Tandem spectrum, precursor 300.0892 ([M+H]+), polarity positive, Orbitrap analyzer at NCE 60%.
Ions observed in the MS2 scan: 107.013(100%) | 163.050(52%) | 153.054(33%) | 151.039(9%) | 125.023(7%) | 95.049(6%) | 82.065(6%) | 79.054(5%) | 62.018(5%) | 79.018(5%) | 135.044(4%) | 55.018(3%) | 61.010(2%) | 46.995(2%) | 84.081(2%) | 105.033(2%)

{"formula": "C13H17NO5S", "smiles": "CC1(O)CCN(S(=O)(=O)c2ccc3c(c2)OCCO3)C1"}
